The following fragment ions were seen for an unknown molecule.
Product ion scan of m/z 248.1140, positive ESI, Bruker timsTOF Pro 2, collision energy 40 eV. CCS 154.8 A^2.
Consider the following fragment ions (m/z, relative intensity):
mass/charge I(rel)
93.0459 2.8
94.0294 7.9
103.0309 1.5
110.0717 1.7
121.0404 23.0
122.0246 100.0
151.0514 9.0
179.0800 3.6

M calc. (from [M+H]+): 248.1140 - 1.0073 = 247.1067 Da
At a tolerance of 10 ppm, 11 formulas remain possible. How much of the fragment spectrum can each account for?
C11H13N5O2 -0.8 ppm, 100%
C6H14ClN9 +2.6 ppm, 94%
C8H14FN5O3 -5.4 ppm, 98%
Tied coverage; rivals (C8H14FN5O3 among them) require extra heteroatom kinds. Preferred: C11H13N5O2, -0.8 ppm, RDBE 8.
Consistent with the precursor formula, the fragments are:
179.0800 C9H11N2O2+, loss of C2H3N3
151.0514 C7H7N2O2+, loss of C4H7N3
122.0246 C6H4NO2+, loss of C5H10N4
121.0404 C6H5N2O+, loss of C5H9N3O
94.0294 C5H4NO+, loss of C6H10N4O
Product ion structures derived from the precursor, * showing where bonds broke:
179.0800 *CCCNC(=O)c1cccnc1O
151.0514 *CNC(=O)c1cccnc1O
122.0246 *C(=O)c1cccnc1O
121.0404 *NC(=O)c1cccnc1*
Record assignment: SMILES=O=C(NCCCn1cncn1)c1cccnc1O; formula=C11H13N5O2
